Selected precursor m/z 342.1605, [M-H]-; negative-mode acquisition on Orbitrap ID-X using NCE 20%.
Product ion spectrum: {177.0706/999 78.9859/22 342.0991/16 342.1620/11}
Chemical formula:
C14H25N5O3S
Key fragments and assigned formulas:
177.0706 C6H13N2O2S-
Functional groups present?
sulfonamide; urea; pyrazole
Structure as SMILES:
CCn1nc(C)c(NC(=O)N2CCCN(S(C)(=O)=O)CC2)c1C
